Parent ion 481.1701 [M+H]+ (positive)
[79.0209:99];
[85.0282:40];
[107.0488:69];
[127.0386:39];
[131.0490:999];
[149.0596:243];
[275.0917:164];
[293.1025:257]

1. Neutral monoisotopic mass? 480.1632
2. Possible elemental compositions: C23H28O11 (-0.7 ppm), C13H28F3N8O4PS (-3.3 ppm), C15H20F4N10O4 (+4.8 ppm); 172 CHNOPSFCl formulas within 5 ppm
3. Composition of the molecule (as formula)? C23H28O11
4. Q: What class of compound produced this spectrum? Fatty Acyls / Fatty acyl glycosides
5. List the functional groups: ester, alcohol, methoxy, glycoside, benzene ring
6. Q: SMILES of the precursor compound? COC(=O)C1=CC(O)C(O)C(OC2OC(COC(=O)C=Cc3ccccc3)C(O)C(O)C2O)C1
7. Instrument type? Orbitrap ID-X
8. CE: NCE 20%
